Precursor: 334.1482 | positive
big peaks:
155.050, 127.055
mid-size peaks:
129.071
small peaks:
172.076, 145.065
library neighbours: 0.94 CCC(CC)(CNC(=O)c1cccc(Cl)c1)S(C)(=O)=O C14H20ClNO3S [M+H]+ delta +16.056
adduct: [M+H]+
candidate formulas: C18H23NO3S (+3.2 ppm), C13H23F4NO2S (+7.1 ppm), C13H21F2N5OS (-7.7 ppm); 45 CHNOPSFCl formulas within 10 ppm
formula: C18H23NO3S
precursor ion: C18H24NO3S+
rdbe: 8
smiles: C(NC(=O)c1ccc2ccccc2c1)C(CC)(CC)S(C)(=O)=O
instrument: Bruker timsTOF Pro 2
collision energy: 40 eV
ccs: 178.7
